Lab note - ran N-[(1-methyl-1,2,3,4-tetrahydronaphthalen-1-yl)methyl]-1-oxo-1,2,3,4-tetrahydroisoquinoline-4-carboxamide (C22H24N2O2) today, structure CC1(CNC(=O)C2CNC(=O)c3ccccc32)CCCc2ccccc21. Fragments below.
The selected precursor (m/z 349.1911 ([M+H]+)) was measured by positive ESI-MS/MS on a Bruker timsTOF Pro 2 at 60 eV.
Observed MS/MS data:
pico 89.0387 intens. 51 "C7H5+"
pico 91.0542 intens. 139 "C7H7+"
pico 115.0547 intens. 222 "C9H7+"
pico 116.0525 intens. 107
pico 117.0702 intens. 999 "C9H9+"
pico 128.0497 intens. 105 "C9H6N+"
pico 134.0603 intens. 108 "C8H8NO+"
pico 144.0452 intens. 65 "C9H6NO+"
CCS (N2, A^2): 175.2
